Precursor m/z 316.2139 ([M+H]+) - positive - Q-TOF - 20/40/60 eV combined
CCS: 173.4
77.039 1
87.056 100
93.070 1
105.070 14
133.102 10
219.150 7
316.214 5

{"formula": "C17H25N5O", "rdbe": "8", "smiles": "c1(C)cccc(C(C)(C)NC(=O)NCCn2cnnc2CC)c1"}
